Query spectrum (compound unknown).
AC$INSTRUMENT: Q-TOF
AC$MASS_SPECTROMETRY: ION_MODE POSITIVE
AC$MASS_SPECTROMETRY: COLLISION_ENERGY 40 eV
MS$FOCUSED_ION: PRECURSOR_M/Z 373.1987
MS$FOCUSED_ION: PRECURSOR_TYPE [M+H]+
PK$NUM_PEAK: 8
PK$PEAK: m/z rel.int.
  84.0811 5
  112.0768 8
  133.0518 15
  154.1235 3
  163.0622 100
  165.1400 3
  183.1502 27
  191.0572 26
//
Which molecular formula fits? C18H24N6O3
What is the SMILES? Cn1ncc2c(=O)n(CC(=O)N3CCCC(C(=O)NCC4CC4)C3)cnc21
